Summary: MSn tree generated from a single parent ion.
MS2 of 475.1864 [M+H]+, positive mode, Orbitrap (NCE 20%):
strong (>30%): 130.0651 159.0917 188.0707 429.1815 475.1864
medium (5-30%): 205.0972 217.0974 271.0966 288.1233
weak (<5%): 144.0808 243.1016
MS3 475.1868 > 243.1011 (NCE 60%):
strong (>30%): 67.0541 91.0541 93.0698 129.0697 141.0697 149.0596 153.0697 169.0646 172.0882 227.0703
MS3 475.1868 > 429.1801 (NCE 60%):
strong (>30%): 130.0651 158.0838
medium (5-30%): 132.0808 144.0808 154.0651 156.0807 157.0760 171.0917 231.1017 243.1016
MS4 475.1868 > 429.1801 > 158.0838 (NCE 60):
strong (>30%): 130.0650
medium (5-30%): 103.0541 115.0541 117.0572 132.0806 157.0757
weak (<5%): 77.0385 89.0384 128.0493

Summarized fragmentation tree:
C27H27N2O6+ -(C12H12N2O3)-> C15H15O3+
C27H27N2O6+ -(CH2O2)-> C26H25N2O4+ -(C16H15O4)-> C10H10N2+
formula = C27H26N2O6
class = Organic acids and derivatives > Carboxylic acids and derivatives
smiles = Cc1cc(OCC(=O)NC(Cc2c[nH]c3ccccc23)C(=O)O)c2c3c(c(=O)oc2c1)CCCC3
name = EiM07-17269
